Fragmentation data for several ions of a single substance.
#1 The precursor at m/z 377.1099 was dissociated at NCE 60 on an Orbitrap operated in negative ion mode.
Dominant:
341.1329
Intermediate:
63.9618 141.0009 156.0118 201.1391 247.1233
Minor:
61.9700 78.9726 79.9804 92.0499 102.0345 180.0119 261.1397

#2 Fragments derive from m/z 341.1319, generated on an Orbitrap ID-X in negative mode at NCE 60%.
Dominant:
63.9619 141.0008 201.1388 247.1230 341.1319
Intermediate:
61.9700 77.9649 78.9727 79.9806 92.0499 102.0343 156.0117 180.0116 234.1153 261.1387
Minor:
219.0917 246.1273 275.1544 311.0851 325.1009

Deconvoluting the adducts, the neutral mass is 342.1405 from 377.1099 as [M+Cl]-; 342.1392 from 341.1319 as [M-H]-.
- Predicted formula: C19H22N2O2S
- Assign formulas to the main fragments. from the [M+Cl]- precursor, 341.1329 C19H21N2O2S-, 201.1391 C13H17N2-, 141.0009 C6H5O2S-, 63.9618 O2S-, 61.9700 NOS-
- Connectivity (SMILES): CC(C)c1cccc(C(C)C)c1NC1=NS(=O)(=O)c2ccccc21
